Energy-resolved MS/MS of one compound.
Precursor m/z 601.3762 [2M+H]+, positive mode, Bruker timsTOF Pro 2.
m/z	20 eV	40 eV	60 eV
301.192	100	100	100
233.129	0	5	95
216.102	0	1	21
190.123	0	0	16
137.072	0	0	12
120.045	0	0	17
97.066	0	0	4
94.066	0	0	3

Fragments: 301.192 C18H25N2O2+, 233.129 C13H17N2O2+, 216.102 C13H14NO2+, 190.123 C12H16NO+, 137.072 C7H9N2O+, 120.045 C7H6NO+
Formula: C18H24N2O2
Smiles: CC1(C)CC1C(=O)Nc1ccc(C(=O)NC2CCCC2)cc1
